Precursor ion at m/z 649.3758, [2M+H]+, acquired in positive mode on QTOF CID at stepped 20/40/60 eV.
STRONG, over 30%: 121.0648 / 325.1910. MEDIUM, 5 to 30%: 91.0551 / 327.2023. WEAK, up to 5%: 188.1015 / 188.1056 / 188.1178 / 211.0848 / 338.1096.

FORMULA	C20H24N2O2
FRAGMENTS	325.1910 C20H25N2O2+, 121.0648 C8H9O+, 91.0551 C7H7+
DIAGNOSTIC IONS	121.0648 = methoxybenzyl, 91.0551 = benzyl/tropylium
SMILES	c1c(C(C)NCc2ccc(OC)cc2)cccc1N1CCCC1=O
